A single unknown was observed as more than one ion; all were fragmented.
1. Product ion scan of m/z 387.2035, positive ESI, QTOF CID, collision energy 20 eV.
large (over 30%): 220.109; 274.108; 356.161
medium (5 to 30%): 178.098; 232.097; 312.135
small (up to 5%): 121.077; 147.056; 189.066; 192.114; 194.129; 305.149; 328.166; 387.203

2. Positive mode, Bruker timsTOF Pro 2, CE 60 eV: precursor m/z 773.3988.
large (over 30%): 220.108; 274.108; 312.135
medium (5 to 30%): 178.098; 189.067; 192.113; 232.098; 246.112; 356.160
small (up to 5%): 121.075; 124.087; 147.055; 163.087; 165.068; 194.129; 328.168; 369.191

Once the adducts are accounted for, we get 386.1962 from 387.2035 as [M+H]+, 386.1958 from 773.3988 as [2M+H]+.
Formula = C20H26N4O4
Fragments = from the [2M+H]+ precursor, 312.135 C17H18N3O3+, 274.108 C15H16NO4+, 232.098 C13H14NO3+, 220.108 C11H14N3O2+, 178.098 C9H12N3O+
Smiles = CCOc1ccc(NC(=O)C2CCC(=O)N(C)C2c2cnn(C)c2)cc1OC
Name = N-(4-ethoxy-3-methoxyphenyl)-1-methyl-2-(1-methyl-1H-pyrazol-4-yl)-6-oxopiperidine-3-carboxamide
